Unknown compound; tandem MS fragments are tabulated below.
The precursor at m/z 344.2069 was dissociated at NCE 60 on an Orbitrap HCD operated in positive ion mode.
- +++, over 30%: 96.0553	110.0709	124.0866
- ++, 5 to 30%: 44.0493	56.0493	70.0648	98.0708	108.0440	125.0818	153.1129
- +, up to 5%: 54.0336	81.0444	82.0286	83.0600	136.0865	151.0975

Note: [M+H]+ assumed; M = 344.2069 - 1.0073 = 343.1996 Da.
My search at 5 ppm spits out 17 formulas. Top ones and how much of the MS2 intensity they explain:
C13H25F4N5O +0.3 ppm, 15%
C13H26ClN9 -1.0 ppm, 97%
C18H25N5O2 -3.5 ppm, 100%
C16H24F3N5 +3.6 ppm, 97%
Second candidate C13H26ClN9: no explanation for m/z 82.0286. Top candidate C18H25N5O2: C4H4NO+.
Most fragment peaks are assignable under C18H25N5O2, so it is kept (-3.5 ppm, RDBE 9).
Fragment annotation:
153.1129 C7H13N4+, loss of C11H13NO2
125.0818 C5H9N4+, loss of C13H17NO2
124.0866 C6H10N3+, loss of C12H16N2O2
110.0709 C5H8N3+, loss of C13H18N2O2
108.0440 C6H6NO+, loss of C12H20N4O
98.0708 C4H8N3+, loss of C14H18N2O2
96.0553 C4H6N3+, loss of C14H20N2O2
70.0648 C4H8N+, loss of C14H18N4O2
56.0493 C3H6N+, loss of C15H20N4O2
Which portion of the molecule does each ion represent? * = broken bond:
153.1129 *N1CCCn2nc(N)cc2C1
108.0440 *Nc1ccc(O*)cc1
Candidate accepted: CCC(C)Oc1ccc(NC(=O)N2CCCn3nc(N)cc3C2)cc1, C18H25N5O2.
